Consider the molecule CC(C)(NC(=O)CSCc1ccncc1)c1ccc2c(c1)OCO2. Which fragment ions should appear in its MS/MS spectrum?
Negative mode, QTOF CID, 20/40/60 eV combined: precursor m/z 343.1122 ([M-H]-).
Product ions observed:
* 133.065 [11] C9H9O-
* 220.097 [92] C12H14NO3-
* 220.102 [54]
* 309.128 [50]
* 343.113 [100] C18H19N2O3S-
